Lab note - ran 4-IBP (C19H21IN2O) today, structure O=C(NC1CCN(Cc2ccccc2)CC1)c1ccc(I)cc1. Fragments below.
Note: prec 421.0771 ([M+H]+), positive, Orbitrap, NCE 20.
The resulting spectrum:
strong (>30%): 91.054 [C7H7+] 174.128 [C12H16N+] 421.078 [C19H22IN2O+]
medium (5-30%): 82.065 [C5H8N+]
weak (<5%): 84.081 [C5H10N+] 172.112 [C12H14N+] 230.931 [C7H4IO+] 314.004 [C12H13INO+]
